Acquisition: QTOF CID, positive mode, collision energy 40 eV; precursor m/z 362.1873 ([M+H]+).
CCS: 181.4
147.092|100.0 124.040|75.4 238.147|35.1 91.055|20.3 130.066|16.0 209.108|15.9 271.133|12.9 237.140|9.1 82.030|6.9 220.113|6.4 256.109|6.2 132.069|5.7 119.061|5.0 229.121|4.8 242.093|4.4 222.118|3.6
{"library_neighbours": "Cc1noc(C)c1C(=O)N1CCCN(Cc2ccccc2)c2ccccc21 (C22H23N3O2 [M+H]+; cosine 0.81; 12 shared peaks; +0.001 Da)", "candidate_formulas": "C11H26ClF2N7O2 (-1.2 ppm), C22H23N3O2 (+2.8 ppm), C9H28ClN9O2S (+6.9 ppm); 57 CHNOPSFCl formulas within 10 ppm", "formula": "C22H23N3O2", "fragments": "271.133 C15H17N3O2+, 238.147 C16H18N2+, 237.140 C16H17N2+, 209.108 C14H13N2+, 147.092 C9H11N2+, 130.066 C9H8N+, 124.040 C6H6NO2+, 91.055 C7H7+", "smiles": "Cc1nc(C(=O)N2CCCN(Cc3ccccc3)c3ccccc32)c(C)o1"}
